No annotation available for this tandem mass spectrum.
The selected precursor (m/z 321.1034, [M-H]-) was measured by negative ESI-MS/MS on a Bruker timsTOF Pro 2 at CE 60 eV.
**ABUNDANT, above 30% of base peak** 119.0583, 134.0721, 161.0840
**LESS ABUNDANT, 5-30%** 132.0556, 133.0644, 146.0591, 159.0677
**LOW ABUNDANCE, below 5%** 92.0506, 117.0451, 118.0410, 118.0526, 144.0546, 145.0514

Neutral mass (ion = [M-H]-): 321.1034 + 1.0073 = 322.1107 Da.
Accurate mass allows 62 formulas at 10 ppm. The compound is C14H18N4O3S (+2.2 ppm, 8 rings plus double bonds).
Fragments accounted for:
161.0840 C8H9N4-, loss of C6H8O3S
159.0677 C8H7N4-, loss of C6H10O3S
145.0514 C7H5N4-, loss of C7H12O3S
134.0721 C7H8N3-, loss of C7H9NO3S
132.0556 C7H6N3-, loss of C7H11NO3S
Substructures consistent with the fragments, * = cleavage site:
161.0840 *Nc1ncnc2[nH]c(C)c(C)c12
159.0677 *Nc1ncnc2[nH]c(C)c(C)c12
With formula C14H18N4O3S, the structure that explains the spectrum is C(=O)(CC1CCS(=O)(=O)C1)Nc1ncnc2[nH]c(C)c(C)c12.
